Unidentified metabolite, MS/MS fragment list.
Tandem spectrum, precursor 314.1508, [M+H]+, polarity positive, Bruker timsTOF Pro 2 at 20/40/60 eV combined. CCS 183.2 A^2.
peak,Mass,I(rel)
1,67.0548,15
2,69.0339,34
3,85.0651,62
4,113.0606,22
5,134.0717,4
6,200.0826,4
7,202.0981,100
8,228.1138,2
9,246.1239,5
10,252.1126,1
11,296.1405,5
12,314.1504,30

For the [M+H]+ case the neutral comes to 314.1508 - 1.0073 = 313.1435 Da.
Note: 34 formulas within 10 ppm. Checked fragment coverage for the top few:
C15H24NO4P -2.5 ppm, 100%
C17H19N3O3 +2.8 ppm, 100%
C16H24ClNO3 -3.0 ppm, 100%
Candidate C17H19N3O3 preferred (+2.8 ppm, RDBE 10); candidates such as C15H24NO4P achieve the same coverage only with more heteroatom kinds.
Peak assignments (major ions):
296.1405 C17H18N3O2+, loss of water (H2O)
246.1239 C13H16N3O2+, loss of C4H4O
202.0981 C11H12N3O+, loss of C6H8O2
200.0826 C11H10N3O+, loss of C6H10O2
134.0717 C7H8N3+, loss of C10H12O3
113.0606 C6H9O2+, loss of C11H11N3O
85.0651 C5H9O+, loss of C12H11N3O2
69.0339 C4H5O+, loss of C13H15N3O2
67.0548 C5H7+, loss of C12H13N3O3
So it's O=C(Nc1cccc(-c2noc(C3CC3)n2)c1)C1CCOCC1, which fits C17H19N3O3.
